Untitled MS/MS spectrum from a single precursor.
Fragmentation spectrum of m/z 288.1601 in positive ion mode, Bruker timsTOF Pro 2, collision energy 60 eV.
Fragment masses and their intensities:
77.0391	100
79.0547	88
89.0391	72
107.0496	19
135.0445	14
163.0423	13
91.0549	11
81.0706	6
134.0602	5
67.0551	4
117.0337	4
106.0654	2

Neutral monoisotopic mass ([M+H]+): 288.1601 - 1.0073 = 287.1528 Da
Exam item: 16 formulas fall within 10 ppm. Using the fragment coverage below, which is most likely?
C10H21N7OS 0.0 ppm, 95%
C17H21NO3 +2.4 ppm, 96%
C11H22N5O2P +6.0 ppm, 95%
C15H18FN5 -6.3 ppm, 88%
C10H18FN7O2 +7.7 ppm, 95%
Rather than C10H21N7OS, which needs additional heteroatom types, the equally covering C17H21NO3 is selected (+2.4 ppm, RDBE 8).
With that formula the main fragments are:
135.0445 C8H7O2+, loss of C9H15NO
107.0496 C7H7O+, loss of C10H15NO2
89.0391 C7H5+, loss of C10H17NO3
79.0547 C6H7+, loss of C11H15NO3
77.0391 C6H5+, loss of C11H17NO3; phenyl
Each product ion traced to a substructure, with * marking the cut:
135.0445 *c1cccc(CC(=O)O)c1
107.0496 *C(=O)c1cccc(*)c1
89.0391 *Cc1cccc(*)c1
77.0391 *c1cccc(*)c1
It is 2-(3-{[(4-methylidenecyclohexyl)methyl]carbamoyl}phenyl)acetic acid, C17H21NO3; SMILES string C=C1CCC(CNC(=O)c2cccc(CC(=O)O)c2)CC1.
